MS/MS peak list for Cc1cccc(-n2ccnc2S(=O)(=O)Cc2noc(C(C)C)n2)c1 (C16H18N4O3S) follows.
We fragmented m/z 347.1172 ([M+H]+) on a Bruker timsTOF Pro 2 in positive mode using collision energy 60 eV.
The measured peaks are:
90.0464 62
91.0545 225
103.0550 61
105.0709 90
116.0498 83
117.0580 565
118.0654 624
130.0658 359
131.0718 249
132.0805 147
142.0529 87
146.0607 429
156.0688 58
157.0764 154
158.0835 86
159.0923 999
162.0281 157
169.0760 61
177.0488 134
184.0876 56
